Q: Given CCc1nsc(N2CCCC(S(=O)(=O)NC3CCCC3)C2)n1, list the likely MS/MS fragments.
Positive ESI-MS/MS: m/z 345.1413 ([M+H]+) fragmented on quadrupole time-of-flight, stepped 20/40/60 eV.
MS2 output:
345.1419,100 <C14H25N4O2S2+>;196.0911,65 <C9H14N3S+>;142.0443,27 <C5H8N3S+>;114.0376,19 <C5H8NS+>;141.0487,17 <C6H9N2S+>;109.0762,13;260.0528,11 <C9H14N3O2S2+>;168.0596,11 <C7H10N3S+>;108.0685,8;88.0216,6 <C3H6NS+>;277.0787,5 <C9H17N4O2S2+>;82.0653,4 <C5H8N+>;198.0879,4;87.0012,3 <C2H3N2S+>;113.0170,3 <C4H5N2S+>;81.0473,3;71.9903,3 <C2H2NS+>;87.0265,2 <C4H7S+>;80.0496,2 <C5H6N+>;83.0728,2 <C5H9N+>
